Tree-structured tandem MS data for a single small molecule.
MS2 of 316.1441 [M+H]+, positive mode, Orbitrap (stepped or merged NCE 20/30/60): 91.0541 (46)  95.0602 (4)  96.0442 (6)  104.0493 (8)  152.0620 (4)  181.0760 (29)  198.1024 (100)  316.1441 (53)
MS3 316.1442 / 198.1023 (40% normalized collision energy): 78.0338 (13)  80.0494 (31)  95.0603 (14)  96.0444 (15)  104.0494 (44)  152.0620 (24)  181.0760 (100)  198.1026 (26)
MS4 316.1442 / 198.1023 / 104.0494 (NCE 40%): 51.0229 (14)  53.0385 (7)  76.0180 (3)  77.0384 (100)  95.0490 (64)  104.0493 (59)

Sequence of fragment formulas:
C20H18N3O+, minus C8H6O gives C12H12N3+, minus C5H6N2 gives C7H6N+
FORMULA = C20H17N3O
NAME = 2-phenyl-N'-[phenyl(3-pyridinyl)methylene]acetohydrazide
SMILES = O=C(Cc1ccccc1)NN=C(c1ccccc1)c1cccnc1
